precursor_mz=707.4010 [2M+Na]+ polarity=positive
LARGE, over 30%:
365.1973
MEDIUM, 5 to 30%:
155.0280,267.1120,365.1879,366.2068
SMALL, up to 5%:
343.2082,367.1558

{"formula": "C19H26N4O2", "groups": "benzene ring", "smiles": "CC1(Cn2c(-c3ccccc3)nnc2N2CCCOCC2)CCCO1", "instrument": "Bruker timsTOF Pro 2", "collision_energy": "60 eV", "ccs": "259.7"}
